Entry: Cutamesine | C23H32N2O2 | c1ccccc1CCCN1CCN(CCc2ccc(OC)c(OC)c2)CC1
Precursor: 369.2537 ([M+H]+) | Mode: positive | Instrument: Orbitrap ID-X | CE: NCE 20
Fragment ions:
**> 30 %** 369.2532
**5–30 %** 165.0910 217.1700
